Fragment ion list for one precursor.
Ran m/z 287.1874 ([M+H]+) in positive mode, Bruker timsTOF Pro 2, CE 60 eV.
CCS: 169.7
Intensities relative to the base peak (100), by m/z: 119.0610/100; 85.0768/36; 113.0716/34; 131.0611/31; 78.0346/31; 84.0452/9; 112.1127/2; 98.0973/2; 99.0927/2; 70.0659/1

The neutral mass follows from [M+H]+ as 287.1874 - 1.0073 = 286.1801 Da.
11 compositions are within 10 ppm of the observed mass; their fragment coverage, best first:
C16H22N4O +2.7 ppm, 99%
C9H19FN10 +8.1 ppm, 70%
C13H23FN4O2 -1.3 ppm, 46%
C14H27N2O2P -3.1 ppm, 46%
The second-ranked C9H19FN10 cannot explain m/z 84.0452, whereas C16H22N4O assigns it as C4H6NO+.
The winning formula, C16H22N4O, shows a +2.7 ppm deviation and RDBE 8.
Fragment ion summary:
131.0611 C8H7N2+, loss of C8H16N2O
119.0610 C7H7N2+, loss of C9H16N2O
113.0716 C5H9N2O+, loss of C11H14N2
85.0768 C4H9N2+, loss of C12H14N2O
84.0452 C4H6NO+, loss of C12H17N3
78.0346 C5H4N+, loss of C11H19N3O
Each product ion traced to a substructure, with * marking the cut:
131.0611 *Cc1cnc2ccccn12
119.0610 *c1cnc2ccccn12
The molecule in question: 4-({imidazo[1,2-a]pyridin-3-yl}methyl)-3-(2-methylpropyl)piperazin-2-one (C16H22N4O), SMILES CC(C)CC1C(=O)NCCN1Cc1cnc2ccccn12.
